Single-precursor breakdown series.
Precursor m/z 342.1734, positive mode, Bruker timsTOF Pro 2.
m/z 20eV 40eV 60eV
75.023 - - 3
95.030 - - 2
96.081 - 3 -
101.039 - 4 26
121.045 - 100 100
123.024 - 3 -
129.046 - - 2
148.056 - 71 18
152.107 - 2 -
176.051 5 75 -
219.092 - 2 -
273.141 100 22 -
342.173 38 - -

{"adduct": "[M+H]+", "fragments": "273.141 C16H18FN2O+, 176.051 C10H7FNO+, 148.056 C9H7FN+", "formula": "C18H20FN5O", "smiles": "Fc1cccc(-c2nc(CN3CCCCC3Cn3cncn3)co2)c1"}
